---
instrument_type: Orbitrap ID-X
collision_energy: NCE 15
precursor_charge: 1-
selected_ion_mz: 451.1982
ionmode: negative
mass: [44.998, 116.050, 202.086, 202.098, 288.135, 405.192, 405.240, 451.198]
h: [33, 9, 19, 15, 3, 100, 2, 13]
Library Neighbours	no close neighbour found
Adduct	[M+HCOO]-
Formula	C23H26N4O3
Fragments	405.192 C23H25N4O3-, 288.135 C15H18N3O3-, 202.098 C11H12N3O-, 116.050 C8H6N-
Smiles	CCOc1ccc(N2CC(NC(=O)NCCn3ccc4ccccc43)CC2=O)cc1
